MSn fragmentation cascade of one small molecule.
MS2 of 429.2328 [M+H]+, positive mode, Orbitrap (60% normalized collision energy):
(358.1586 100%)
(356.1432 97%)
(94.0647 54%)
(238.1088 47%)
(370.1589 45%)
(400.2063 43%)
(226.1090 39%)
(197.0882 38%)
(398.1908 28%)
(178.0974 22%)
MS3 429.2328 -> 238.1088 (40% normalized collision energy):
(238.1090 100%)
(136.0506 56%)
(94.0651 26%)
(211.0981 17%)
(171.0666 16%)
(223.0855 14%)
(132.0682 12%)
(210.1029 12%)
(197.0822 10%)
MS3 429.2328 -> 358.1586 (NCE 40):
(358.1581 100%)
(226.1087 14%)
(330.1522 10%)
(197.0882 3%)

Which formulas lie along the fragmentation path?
C21H27F2N8+ -(C8H15F2N3)-> C13H12N5+
C21H27F2N8+ -(C4H9N)-> C17H18F2N7+
Q: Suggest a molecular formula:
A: C21H26F2N8
Q: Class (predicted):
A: Organoheterocyclic compounds / Pyrazolopyridines
Q: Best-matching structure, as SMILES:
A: CC(C)n1ncc2cnc(Nc3cc(C4CCNC4)nc(N4CCC(F)(F)C4)n3)cc21
